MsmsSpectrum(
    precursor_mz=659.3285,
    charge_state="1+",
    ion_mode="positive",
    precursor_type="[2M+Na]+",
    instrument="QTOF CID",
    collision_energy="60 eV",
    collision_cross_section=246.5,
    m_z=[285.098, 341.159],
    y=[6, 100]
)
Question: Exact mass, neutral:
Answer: 318.1692
Question: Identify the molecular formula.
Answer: C16H22N4O3
Question: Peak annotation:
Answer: 341.159 C16H22N4NaO3+; 285.098 C14H13N4O3+
Question: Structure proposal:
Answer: Cc1cc(C(=O)N(C2CC2)C2CC(=O)NC2=O)nn1C(C)(C)C
